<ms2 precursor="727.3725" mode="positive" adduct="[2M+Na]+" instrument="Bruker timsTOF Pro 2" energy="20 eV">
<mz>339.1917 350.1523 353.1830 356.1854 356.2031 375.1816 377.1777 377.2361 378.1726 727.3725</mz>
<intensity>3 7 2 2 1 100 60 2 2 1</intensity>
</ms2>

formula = C19H29ClN2O2
